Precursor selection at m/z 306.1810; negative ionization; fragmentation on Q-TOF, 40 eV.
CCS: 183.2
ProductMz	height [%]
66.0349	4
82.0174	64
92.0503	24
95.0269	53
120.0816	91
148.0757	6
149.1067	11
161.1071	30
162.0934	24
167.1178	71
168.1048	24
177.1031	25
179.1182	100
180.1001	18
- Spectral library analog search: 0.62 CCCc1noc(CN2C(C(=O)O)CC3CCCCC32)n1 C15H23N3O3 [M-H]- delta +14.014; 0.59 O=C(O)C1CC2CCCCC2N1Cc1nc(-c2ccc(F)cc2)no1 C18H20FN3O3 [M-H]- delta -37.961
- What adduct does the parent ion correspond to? [M-H]-
- Formula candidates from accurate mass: C16H25N3O3 (-4.3 ppm), C12H29N5S2 (+6.0 ppm), C7H21F4N9 (+8.7 ppm); 15 CHNOPSFCl formulas within 10 ppm
- Elemental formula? C16H25N3O3
- Which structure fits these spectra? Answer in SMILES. CC(C)Cc1noc(CN2C(C(=O)O)CC3CCCCC32)n1
